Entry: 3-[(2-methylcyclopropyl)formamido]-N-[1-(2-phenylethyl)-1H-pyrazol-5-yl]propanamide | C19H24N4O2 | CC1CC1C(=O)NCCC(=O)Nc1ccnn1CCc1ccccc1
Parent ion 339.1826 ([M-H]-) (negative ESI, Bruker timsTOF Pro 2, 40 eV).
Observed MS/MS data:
Mass: 82.042, 94.041, 98.062, 108.021, 124.051, 136.052
I: 35, 3, 29, 16, 3, 100
label: C3H4N3-, C4H4N3-, C5H8NO-, C4H2N3O-, C5H6N3O-, C6H6N3O-
